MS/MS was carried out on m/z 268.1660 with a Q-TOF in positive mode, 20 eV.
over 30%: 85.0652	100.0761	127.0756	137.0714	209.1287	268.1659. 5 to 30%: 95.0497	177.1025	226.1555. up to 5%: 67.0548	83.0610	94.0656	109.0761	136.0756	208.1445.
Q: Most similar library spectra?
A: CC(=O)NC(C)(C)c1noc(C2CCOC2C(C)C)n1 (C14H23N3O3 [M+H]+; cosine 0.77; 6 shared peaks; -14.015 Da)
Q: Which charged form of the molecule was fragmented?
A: [M+H]+
Q: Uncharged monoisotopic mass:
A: 267.1583
Q: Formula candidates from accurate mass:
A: C13H21N3O3 (+1.6 ppm), C11H23F2N3S (+2.4 ppm), C10H22FN3O4 (-2.7 ppm), C8H22ClN7O (+4.8 ppm), C13H21F4N (-8.6 ppm); 10 CHNOPSFCl formulas within 10 ppm
Q: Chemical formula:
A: C13H21N3O3
Q: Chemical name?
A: N-(2-{5-[1-(2-methoxyethyl)cyclopropyl]-1,2,4-oxadiazol-3-yl}propan-2-yl)acetamide
Q: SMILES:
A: COCCC1(c2nc(C(C)(C)NC(C)=O)no2)CC1
